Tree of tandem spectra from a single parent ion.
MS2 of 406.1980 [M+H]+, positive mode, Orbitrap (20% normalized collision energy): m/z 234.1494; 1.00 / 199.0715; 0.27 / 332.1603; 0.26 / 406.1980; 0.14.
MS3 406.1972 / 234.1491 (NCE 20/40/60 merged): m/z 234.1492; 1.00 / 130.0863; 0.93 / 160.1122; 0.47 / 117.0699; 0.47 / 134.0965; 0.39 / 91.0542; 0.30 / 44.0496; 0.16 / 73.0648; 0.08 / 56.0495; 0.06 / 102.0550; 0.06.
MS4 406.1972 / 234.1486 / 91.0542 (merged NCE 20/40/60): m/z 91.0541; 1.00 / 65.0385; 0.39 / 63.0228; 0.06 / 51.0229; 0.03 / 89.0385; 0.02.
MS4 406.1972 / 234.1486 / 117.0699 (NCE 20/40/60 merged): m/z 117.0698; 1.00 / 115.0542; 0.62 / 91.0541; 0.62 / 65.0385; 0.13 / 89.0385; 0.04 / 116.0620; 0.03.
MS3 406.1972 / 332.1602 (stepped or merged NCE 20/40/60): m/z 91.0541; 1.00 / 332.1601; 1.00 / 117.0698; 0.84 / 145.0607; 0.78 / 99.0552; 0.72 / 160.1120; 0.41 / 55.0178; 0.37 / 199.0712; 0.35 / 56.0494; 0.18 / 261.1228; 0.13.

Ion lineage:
C20H28N3O6+, minus C6H8N2O4 gives C14H20NO2+, minus C7H13NO2 gives C7H7+
C20H28N3O6+, minus C6H8N2O4 gives C14H20NO2+, minus C5H11NO2 gives C9H9+
C20H28N3O6+, minus C3H6O2 gives C17H22N3O4+
Formula	C20H27N3O6
Class	Amino acids, peptides, and analogues
Name	imidapril
Smiles	CCOC(=O)C(CCc1ccccc1)NC(C)C(=O)N1C(=O)N(C)CC1C(=O)O
